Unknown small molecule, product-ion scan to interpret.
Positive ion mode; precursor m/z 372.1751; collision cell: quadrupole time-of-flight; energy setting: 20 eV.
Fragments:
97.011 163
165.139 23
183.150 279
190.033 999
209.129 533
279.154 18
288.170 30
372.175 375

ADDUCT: [M+H]+
FORMULA: C20H25N3O2S
GROUPS: amide; lactam; piperidine; thiophene
SMILES: O=C(c1cccn1Cc1cccs1)N1CCC(N2CCCCC2=O)CC1
